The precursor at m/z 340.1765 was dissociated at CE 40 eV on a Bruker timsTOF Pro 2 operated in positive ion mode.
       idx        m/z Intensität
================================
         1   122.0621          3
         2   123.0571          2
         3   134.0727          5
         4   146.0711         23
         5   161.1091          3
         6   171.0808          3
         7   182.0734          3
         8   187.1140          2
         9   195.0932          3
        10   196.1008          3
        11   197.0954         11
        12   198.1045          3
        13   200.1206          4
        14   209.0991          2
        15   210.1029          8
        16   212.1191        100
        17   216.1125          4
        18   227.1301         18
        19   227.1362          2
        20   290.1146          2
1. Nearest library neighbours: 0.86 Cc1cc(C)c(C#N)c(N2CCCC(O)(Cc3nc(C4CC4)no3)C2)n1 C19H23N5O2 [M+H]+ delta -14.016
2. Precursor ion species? [M+H]+
3. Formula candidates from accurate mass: C18H21N5O2 (-0.9 ppm), C12H27Cl2N7 (-3.8 ppm), C17H26ClN3O2 (-6.3 ppm), C18H26FNO2S (+7.1 ppm); 30 CHNOPSFCl formulas within 10 ppm
4. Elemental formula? C18H21N5O2
5. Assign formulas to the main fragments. 227.1301 C13H15N4+; 212.1191 C13H14N3+; 146.0711 C8H8N3+
6. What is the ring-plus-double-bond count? 11
7. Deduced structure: c1(C#N)ccc(C)nc1N1CCCC(O)(Cc2nc(C3CC3)no2)C1
